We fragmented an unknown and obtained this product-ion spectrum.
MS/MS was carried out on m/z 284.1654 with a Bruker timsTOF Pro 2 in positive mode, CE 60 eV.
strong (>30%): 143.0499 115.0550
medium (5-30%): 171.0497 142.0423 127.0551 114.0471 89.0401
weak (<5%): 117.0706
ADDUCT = [M+H]+
NEUTRAL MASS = 283.1572
PRECURSOR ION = C18H22NO2+
FORMULA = C18H21NO2
RDBE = 9
GROUPS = amide; phenol; benzene ring
SMILES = c1ccc(C(=O)NCC(C)(C)C2CC2)c2ccc(O)cc12
